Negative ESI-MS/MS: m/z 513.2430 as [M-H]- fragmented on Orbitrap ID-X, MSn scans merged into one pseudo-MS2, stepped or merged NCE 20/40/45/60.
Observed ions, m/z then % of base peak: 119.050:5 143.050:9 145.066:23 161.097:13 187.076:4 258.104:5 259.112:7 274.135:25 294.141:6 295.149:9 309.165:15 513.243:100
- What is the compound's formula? C33H35FO4
- In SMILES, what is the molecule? COc1ccc(F)c(-c2ccc(COc3cccc(C(CC(=O)O)C4CC4)c3)cc2C2=CCCC2(C)C)c1
